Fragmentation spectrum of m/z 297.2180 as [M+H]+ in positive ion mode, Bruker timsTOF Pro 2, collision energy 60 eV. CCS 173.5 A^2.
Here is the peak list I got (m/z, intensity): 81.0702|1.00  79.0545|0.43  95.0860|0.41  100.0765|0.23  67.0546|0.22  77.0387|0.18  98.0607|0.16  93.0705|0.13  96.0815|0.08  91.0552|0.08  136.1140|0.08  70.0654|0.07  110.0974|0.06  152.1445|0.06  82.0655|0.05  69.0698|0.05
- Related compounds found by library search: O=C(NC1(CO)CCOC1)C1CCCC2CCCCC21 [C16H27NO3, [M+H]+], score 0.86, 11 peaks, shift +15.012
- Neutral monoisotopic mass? 296.2100
- What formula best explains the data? C16H28N2O3
- Assigned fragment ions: 100.0765 C5H10NO+; 95.0860 C7H11+; 81.0702 C6H9+; 79.0545 C6H7+; 67.0546 C5H7+
- Structurally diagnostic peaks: 70.0654 = pyrrolinium (proline/pyrrolidine immonium)
- Structure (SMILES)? O=C(NCC1COCCO1)N1CCCC1C1CCCCC1
